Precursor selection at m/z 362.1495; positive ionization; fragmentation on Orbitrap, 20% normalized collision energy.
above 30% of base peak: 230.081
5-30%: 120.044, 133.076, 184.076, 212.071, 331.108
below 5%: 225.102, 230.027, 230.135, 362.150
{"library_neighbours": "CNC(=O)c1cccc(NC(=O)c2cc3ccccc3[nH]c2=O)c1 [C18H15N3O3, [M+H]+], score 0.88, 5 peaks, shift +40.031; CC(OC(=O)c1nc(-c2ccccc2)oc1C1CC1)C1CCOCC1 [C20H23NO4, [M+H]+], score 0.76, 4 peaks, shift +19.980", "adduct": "[M+H]+", "formula": "C21H19N3O3", "precursor_ion": "C21H20N3O3+", "fragments": "331.108 C20H15N2O3+; 212.071 C13H10NO2+; 184.076 C12H10NO+; 133.076 C8H9N2+; 120.044 C7H6NO+", "smiles": "CNC(=O)c1cccc(NC(=O)c2nc(-c3ccccc3)oc2C2CC2)c1"}
